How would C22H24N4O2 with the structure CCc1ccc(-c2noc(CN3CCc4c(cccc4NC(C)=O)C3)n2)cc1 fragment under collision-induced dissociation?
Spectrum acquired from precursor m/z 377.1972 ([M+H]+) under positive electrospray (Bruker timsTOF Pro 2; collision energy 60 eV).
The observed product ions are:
[
105.0702 <29> [C8H9+]
115.0547 <85> [C9H7+]
117.0580 <127> [C8H7N+]
130.0660 <34> [C9H8N+]
131.0730 <23> [C9H9N+]
132.0811 <1000> [C9H10N+]
133.0780 <100> [C8H9N2+]
174.0922 <106> [C11H12NO+]
203.1188 <44> [C12H15N2O+]
]
CCS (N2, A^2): 201.2
